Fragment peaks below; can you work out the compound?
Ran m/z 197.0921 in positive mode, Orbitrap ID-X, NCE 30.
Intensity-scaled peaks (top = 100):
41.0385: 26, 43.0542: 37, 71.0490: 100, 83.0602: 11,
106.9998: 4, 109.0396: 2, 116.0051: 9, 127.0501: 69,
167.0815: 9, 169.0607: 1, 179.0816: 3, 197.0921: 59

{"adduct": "[M+H]+", "formula": "C9H12N2O3", "groups": "carboxylic acid; pyrazole", "smiles": "Cc1nn(C2CCOC2)cc1C(=O)O"}
